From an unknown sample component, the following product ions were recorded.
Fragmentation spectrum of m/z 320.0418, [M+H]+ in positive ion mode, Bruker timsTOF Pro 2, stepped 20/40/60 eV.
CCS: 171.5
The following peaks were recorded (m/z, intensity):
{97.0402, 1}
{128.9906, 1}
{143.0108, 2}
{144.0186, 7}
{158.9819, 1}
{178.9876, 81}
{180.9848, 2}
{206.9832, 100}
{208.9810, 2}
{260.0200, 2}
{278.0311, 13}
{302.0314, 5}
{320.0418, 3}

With [M+H]+ as the ion type, we get M = 320.0418 - 1.0073 = 319.0345.
Note: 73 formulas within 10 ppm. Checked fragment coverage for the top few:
C7H6F5N5O4 +1.7 ppm, 100%
C12H9ClF3N3O2 +3.1 ppm, 100%
C11H9F3N3O3P +3.6 ppm, 100%
C13H10N3O5P -4.0 ppm, 100%
C7H9F4N5O3S -5.3 ppm, 100%
The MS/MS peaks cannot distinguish C12H9ClF3N3O2 from C7H6F5N5O4. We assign C12H9ClF3N3O2 (+3.1 ppm error, RDBE 8).
Peak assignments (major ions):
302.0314 C12H8ClF3N3O+, loss of water (H2O)
278.0311 C10H8ClF3N3O+, loss of C2H2O
206.9832 C8H3ClF3O+, loss of C4H7N3O
178.9876 C7H3ClF3+, loss of C5H7N3O2
Matched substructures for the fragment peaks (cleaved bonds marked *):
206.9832 *C(=O)c1cc(Cl)cc(C(F)(F)F)c1
178.9876 *c1cc(Cl)cc(C(F)(F)F)c1
The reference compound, Cc1nc(CNC(=O)c2cc(Cl)cc(C(F)(F)F)c2)no1, has the formula C12H9ClF3N3O2.
